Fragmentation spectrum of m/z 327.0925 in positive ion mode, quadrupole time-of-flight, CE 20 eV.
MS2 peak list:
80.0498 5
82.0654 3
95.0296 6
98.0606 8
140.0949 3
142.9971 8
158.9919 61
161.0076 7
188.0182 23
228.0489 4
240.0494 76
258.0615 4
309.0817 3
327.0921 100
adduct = [M+H]+
formula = C13H15FN4O3S
smiles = O=S(=O)(c1ccc(F)cc1)N1CCC(O)(Cn2ccnn2)C1
